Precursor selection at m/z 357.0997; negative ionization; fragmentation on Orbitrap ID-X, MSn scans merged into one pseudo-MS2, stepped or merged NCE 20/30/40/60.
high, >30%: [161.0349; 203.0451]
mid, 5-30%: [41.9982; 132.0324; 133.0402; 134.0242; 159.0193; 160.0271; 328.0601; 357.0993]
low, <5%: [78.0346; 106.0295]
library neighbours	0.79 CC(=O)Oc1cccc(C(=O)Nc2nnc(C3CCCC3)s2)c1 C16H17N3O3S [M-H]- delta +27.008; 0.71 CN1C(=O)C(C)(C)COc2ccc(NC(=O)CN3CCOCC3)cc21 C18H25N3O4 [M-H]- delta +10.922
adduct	[M-H]-
candidate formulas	C14H24F2O4S2 (-4.0 ppm), C19H19ClN2O3 (-4.0 ppm), C16H22O7S (-4.6 ppm); 55 CHNOPSFCl formulas within 5 ppm
formula	C19H19ClN2O3
smiles	c12cc(OCC)ccc1N(Cc1cccc(Cl)c1)C(=O)C2NC(C)=O
